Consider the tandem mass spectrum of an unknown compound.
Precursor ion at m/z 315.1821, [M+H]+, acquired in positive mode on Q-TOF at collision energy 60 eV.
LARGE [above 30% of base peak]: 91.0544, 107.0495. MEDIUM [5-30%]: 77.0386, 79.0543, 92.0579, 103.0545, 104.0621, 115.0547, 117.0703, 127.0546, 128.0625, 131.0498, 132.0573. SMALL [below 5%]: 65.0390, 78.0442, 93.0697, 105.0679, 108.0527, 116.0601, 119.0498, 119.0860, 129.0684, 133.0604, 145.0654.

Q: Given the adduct [M+H]+, what is the neutral mass? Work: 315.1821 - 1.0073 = 314.1748 Da.
Tolerance 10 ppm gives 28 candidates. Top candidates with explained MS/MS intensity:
C17H22N4O2 +1.7 ppm, 93%
C14H23FN4O3 -1.9 ppm, 84%
C15H27N2O3P -3.5 ppm, 79%
C10H19FN10O +6.7 ppm, 89%
C14H26N4O2S -9.0 ppm, 79%
Best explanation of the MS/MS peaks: C17H22N4O2 (+1.7 ppm, RDBE 9).
Fragment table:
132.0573 C7H6N3+, loss of C10H17NO2
131.0498 C9H7O+, loss of C8H16N4O
128.0625 C10H8+, loss of C7H15N4O2
127.0546 C10H7+, loss of C7H16N4O2
107.0495 C7H7O+, loss of C10H16N4O
91.0544 C7H7+, loss of C10H16N4O2; benzyl/tropylium
77.0386 C6H5+, loss of C11H18N4O2; phenyl
Suggested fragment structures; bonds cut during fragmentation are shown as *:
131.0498 *c1ccccc1OC1CC1
107.0495 *Cc1ccccc1O*
91.0544 *Cc1ccccc1*
77.0386 *c1ccccc1*
Final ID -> COC1CN(Cc2ccccc2OC2CC2)CC1c1c[nH]nn1 | C17H22N4O2
